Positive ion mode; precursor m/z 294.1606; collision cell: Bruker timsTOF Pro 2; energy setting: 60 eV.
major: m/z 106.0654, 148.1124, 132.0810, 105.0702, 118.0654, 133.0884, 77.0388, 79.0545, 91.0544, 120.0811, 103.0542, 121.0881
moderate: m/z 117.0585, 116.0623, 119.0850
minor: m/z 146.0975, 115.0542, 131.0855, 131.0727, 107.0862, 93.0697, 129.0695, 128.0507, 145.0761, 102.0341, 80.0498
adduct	[M+H]+
formula	C18H19N3O
name	N-(3-cyanophenyl)-2-[(2,3-dimethylphenyl)amino]propanamide
smiles	Cc1cccc(NC(C)C(=O)Nc2cccc(C#N)c2)c1C
